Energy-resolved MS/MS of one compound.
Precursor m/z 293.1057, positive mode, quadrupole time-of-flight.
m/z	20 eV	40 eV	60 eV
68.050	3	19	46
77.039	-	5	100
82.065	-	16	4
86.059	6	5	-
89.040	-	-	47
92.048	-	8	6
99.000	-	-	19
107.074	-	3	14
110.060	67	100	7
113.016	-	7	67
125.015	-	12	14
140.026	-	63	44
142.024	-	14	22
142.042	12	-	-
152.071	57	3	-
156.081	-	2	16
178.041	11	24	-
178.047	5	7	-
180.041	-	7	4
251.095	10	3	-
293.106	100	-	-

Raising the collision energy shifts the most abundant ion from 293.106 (C15H18ClN2O2+) to 77.039 (C6H5+).
Q: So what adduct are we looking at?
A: [M+H]+
Q: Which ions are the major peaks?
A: 251.095 C13H16ClN2O+, 178.041 C10H9ClN+, 152.071 C8H10NO2+, 142.042 C7H9ClN+, 140.026 C7H7ClN+, 125.015 C7H6Cl+, 113.016 C6H6Cl+, 110.060 C6H8NO+
Q: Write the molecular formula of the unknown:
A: C15H17ClN2O2
Q: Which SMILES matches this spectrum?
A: Cc1ccc(NC(=O)CCc2c(C)noc2C)c(Cl)c1
